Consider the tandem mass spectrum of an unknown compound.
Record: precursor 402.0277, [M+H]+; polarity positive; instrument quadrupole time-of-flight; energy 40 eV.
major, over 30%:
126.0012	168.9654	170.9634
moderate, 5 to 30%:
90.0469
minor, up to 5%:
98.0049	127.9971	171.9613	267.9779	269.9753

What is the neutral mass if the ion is [M+H]+? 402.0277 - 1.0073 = 401.0204 Da.
Allowing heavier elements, C18H16BrN3OS fits at +1.7 ppm (RDBE 12).
Candidate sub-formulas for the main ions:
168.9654 C7H6Br+, loss of C11H11N3OS
126.0012 C5H4NOS+, loss of C13H13BrN2
90.0469 C7H6+, loss of C11H11BrN3OS
Substructures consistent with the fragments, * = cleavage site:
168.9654 *Cc1ccc(Br)cc1
126.0012 *C(=O)c1scnc1C
90.0469 *Cc1ccc(*)cc1
Result: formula C18H16BrN3OS, SMILES Cc1ncsc1C(=O)N(Cc1ccc(Br)cc1)Cc1ccccn1
